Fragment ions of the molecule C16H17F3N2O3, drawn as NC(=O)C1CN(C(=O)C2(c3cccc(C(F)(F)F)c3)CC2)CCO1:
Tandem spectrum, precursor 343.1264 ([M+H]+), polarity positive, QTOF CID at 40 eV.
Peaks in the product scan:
intense (30-100%)	165.051, 185.058
moderate (5-30%)	101.107, 116.062, 127.087
faint (0-5%)	126.093, 145.044, 169.135, 183.042
